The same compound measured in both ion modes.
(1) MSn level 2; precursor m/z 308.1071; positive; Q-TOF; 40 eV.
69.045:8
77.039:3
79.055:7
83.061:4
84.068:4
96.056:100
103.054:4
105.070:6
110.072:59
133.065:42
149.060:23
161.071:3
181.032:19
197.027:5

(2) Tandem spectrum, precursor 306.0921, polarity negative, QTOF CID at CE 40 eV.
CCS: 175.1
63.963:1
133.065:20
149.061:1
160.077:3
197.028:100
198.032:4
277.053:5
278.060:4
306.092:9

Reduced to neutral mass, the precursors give 307.0998 from 308.1071 as [M+H]+; 307.0994 from 306.0921 as [M-H]-.
FORMULA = C14H17N3O3S
FRAGMENTS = from the [M+H]+ precursor, 181.032 C9H9O2S+, 133.065 C9H9O+, 110.072 C5H8N3+, 96.056 C4H6N3+, 69.045 C3H5N2+
SMILES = c1cc2c(cc1S(=O)(=O)Nc1cnn(CC)c1)CC(C)O2
